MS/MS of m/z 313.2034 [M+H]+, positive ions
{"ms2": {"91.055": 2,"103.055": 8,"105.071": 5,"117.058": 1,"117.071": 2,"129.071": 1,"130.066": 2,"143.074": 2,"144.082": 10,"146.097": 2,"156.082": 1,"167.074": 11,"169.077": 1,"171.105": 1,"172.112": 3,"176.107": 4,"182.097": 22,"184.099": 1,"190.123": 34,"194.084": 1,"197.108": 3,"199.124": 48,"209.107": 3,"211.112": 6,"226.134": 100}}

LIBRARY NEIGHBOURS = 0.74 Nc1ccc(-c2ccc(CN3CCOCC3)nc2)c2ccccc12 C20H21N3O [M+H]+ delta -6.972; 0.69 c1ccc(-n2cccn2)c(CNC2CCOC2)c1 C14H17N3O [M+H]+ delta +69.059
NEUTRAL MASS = 312.1950
CANDIDATE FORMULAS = C10H26ClFN8 (+2.6 ppm), C18H24N4O (+3.6 ppm), C15H30F2O2S (+8.5 ppm); 18 CHNOPSFCl formulas within 10 ppm
FORMULA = C18H24N4O
FRAGMENTS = 226.134 C14H16N3+, 197.108 C13H13N2+, 190.123 C12H16NO+, 176.107 C11H14NO+, 172.112 C12H14N+, 144.082 C10H10N+, 105.071 C8H9+, 103.055 C8H7+
NEUTRAL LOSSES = C4H9NO (morpholine) to 226.134
GROUPS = tertiary amine; benzene ring; morpholine; pyrimidine
SMILES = CCc1cc(NCC(c2ccccc2)N2CCOCC2)ncn1
INSTRUMENT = Bruker timsTOF Pro 2
COLLISION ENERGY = 40 eV
